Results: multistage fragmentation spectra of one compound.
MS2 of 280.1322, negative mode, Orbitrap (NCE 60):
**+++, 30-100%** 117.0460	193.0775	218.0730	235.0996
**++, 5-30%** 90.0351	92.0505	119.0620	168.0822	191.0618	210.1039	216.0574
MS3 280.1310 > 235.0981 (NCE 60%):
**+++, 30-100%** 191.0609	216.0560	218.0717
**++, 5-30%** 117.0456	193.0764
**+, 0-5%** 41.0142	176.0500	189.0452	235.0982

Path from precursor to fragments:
C14H14N7- -(H3N3)-> C14H11N4-
Question: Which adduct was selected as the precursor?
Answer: [M-H]-
Question: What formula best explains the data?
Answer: C14H15N7
Question: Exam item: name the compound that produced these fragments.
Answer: Diminazene
Question: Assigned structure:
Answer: N=C(N)c1ccc(N=NNc2ccc(C(=N)N)cc2)cc1
